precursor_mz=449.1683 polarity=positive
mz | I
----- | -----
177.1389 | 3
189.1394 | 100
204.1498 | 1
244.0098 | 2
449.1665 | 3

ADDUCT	[M+H]+
NEUTRAL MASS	448.1603
FORMULA	C21H28N4O3S2
NAME	N-{[6-(azepan-1-yl)pyridin-3-yl]methyl}-3-(pyrrolidine-1-sulfonyl)thiophene-2-carboxamide
SMILES	C1CCCCN(c2ccc(CNC(=O)c3sccc3S(=O)(=O)N3CCCC3)cn2)C1
INSTRUMENT	Bruker timsTOF Pro 2
COLLISION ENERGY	40 eV
CCS	206.3
